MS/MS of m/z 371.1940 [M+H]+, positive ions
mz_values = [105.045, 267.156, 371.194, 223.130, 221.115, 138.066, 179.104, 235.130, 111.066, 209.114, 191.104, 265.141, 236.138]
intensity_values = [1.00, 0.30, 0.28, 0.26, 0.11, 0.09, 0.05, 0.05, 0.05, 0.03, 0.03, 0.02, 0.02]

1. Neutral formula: C17H22N8O2
2. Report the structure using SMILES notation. C(=NNc1nc(N2CCOCC2)nc(N2CCOCC2)n1)c1ccccn1
3. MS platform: Orbitrap ID-X
4. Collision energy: NCE 45%
